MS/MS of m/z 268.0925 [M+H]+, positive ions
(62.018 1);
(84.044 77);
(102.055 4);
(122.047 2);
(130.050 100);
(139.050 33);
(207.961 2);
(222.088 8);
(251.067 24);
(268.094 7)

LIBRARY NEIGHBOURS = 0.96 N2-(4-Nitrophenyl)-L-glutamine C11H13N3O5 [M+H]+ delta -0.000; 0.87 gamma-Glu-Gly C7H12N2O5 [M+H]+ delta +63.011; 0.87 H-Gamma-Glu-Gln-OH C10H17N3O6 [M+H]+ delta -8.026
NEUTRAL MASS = 267.0855
CANDIDATE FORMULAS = C11H13N3O5 (-1.1 ppm), C10H19FNO2PS (-2.2 ppm), C17H11F2N (-2.7 ppm), C6H13F4N3O4 (+3.8 ppm); 10 CHNOPSFCl formulas within 5 ppm
FORMULA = C11H13N3O5
FRAGMENTS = 251.067 C11H11N2O5+, 222.088 C10H12N3O3+, 139.050 C6H7N2O2+, 130.050 C5H8NO3+, 102.055 C4H8NO2+, 84.044 C4H6NO+
NEUTRAL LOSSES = H3N (ammonia) to 251.067, CH2O2 (formic acid (or H2O + CO)) to 222.088, C5H7NO3 (pyroglutamic acid) to 139.050
CLASS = Carboxylic acids and derivatives / Amino acids, peptides, and analogues
SMILES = NC(CCC(=O)Nc1ccc([N+](=O)[O-])cc1)C(=O)O
INSTRUMENT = Orbitrap ID-X
COLLISION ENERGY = NCE 20
